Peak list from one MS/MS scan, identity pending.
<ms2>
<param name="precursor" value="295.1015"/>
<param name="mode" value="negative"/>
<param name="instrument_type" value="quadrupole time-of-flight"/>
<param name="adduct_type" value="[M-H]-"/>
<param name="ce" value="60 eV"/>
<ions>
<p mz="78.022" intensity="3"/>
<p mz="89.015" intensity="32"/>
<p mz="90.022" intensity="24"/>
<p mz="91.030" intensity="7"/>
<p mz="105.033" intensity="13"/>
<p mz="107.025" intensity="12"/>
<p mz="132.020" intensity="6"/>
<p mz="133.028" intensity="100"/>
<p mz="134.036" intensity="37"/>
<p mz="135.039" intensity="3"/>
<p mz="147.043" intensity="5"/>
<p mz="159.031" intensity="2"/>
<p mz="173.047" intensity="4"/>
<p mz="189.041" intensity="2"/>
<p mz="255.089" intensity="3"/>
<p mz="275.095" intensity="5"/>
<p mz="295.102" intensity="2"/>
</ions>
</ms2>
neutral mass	296.1085
precursor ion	C13H13F2N4O2-
fragments	275.095 C13H12FN4O2-, 134.036 C6H4N3O-, 132.020 C6H2N3O-
neutral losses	FH (hydrogen fluoride) to 275.095
formula	C13H14F2N4O2
rdbe	8
groups	amide; pyridine; piperidine; imidazole
smiles	O=C(c1ccc2[nH]c(=O)[nH]c2n1)N1CCC(C(F)F)CC1
name	5-[4-(difluoromethyl)piperidine-1-carbonyl]-1H,2H,3H-imidazo[4,5-b]pyridin-2-one
